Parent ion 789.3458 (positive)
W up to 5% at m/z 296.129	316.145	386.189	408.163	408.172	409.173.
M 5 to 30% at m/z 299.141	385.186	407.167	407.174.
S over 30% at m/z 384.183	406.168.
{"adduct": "[2M+Na]+", "formula": "C19H29NO5S", "precursor_ion": "C38H58N2NaO10S2+", "groups": "sulfonamide, benzene ring, morpholine", "smiles": "Cc1cc(S(=O)(=O)N2CC(C)(C)OC3(CCOC3)C2)ccc1OC(C)C", "instrument": "Bruker timsTOF Pro 2", "collision_energy": "20/40/60 eV combined", "ccs": "276.0"}
